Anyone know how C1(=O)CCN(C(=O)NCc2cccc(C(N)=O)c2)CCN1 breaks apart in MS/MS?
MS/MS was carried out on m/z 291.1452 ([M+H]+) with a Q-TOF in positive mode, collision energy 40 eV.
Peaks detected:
203.082 (49, C11H11N2O2+), 160.040 (100, C9H6NO2+), 134.061 (35, C8H8NO+), 132.045 (11, C8H6NO+), 119.050 (16, C8H7O+), 99.056 (27, C4H7N2O+), 89.039 (17, C7H5+), 86.061 (40, C4H8NO+)
